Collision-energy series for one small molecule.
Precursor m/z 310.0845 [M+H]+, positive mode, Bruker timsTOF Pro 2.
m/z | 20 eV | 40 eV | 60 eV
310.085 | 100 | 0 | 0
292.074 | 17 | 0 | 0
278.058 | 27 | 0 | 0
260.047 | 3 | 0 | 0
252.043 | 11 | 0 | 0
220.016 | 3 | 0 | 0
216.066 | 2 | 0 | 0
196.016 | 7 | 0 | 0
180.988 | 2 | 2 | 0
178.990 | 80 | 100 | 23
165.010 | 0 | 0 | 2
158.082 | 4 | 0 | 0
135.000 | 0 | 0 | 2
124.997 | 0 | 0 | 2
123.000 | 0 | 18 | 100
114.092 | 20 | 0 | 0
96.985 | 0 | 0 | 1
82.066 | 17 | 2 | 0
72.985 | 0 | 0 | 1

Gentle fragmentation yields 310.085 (C15H17ClNO4+) as the main ion, while stronger fragmentation makes 123.000 (C7H4Cl+) the main ion.
Fragments: 292.074 C15H15ClNO3+; 278.058 C14H13ClNO3+; 252.043 C12H11ClNO3+; 178.990 C9H4ClO2+; 123.000 C7H4Cl+; 114.092 C6H12NO+; 82.066 C5H8N+
Formula: C15H16ClNO4
Smiles: COC1CC(CO)N(C(=O)c2oc3ccccc3c2Cl)C1
